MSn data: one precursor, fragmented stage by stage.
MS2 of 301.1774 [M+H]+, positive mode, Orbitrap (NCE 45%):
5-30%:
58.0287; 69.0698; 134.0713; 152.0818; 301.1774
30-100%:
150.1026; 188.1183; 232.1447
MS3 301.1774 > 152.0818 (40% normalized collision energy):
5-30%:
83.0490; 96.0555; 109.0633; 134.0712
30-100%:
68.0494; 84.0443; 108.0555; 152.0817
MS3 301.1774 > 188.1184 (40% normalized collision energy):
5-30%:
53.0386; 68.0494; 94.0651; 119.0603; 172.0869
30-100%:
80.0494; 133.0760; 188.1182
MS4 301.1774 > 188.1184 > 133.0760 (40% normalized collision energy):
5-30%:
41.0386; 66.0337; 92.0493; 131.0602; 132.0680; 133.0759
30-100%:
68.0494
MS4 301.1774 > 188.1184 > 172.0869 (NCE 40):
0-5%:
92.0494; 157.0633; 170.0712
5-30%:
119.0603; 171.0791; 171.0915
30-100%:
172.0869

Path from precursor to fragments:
C15H21N6O+ -(C8H11N3)-> C7H10N3O+
C15H21N6O+ -(C4H7N3O)-> C11H14N3+ -(C3H5N)-> C8H9N2+
C15H21N6O+ -(C4H7N3O)-> C11H14N3+ -(CH4)-> C10H10N3+
{"formula": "C15H20N6O", "smiles": "C1CC1c1nc(C)cc(NCC2CCC(c3ncn[nH]3)O2)n1"}
